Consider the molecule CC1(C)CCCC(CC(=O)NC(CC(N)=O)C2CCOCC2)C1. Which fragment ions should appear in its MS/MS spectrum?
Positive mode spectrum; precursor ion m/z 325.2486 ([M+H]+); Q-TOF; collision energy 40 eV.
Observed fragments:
69.0703; 20 C5H9+ | 83.0857; 16 C6H11+ | 93.0704; 30 C7H9+
97.0651; 44 C6H9O+ | 114.0919; 100 C6H12NO+ | 139.0755; 21 C8H11O2+
156.1023; 22 C8H14NO2+ | 170.1546; 13 C10H20NO+
CCS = 185.2
